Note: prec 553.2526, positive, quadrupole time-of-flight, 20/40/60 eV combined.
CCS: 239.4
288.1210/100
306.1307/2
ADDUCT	[2M+Na]+
FORMULA	C14H19NO4
FRAGMENTS	288.1210 C14H19NNaO4+
